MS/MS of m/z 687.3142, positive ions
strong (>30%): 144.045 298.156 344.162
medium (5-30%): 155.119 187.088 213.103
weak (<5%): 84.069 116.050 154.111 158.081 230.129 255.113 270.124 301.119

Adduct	[2M+H]+
Neutral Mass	343.1532
Formula	C18H21N3O4
Precursor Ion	C36H43N6O8+
Fragments	344.162 C18H22N3O4+; 298.156 C17H20N3O2+; 144.045 C9H6NO+
Rdbe	10
Smiles	N#CCc1cccc(C(=O)N2CCN(C3(C(=O)O)CCOC3)CC2)c1
Instrument	Bruker timsTOF Pro 2
Collision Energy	60 eV
Ccs	245.5
